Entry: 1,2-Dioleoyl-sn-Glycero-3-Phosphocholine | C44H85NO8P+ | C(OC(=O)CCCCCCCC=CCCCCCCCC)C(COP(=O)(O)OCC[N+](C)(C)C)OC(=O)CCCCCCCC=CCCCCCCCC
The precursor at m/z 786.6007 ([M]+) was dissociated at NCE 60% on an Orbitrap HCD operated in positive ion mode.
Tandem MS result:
56.0492:6 60.0805:20 71.0725:19 86.0960:100 98.9838:24 104.1066:7 124.9995:76 184.0733:93
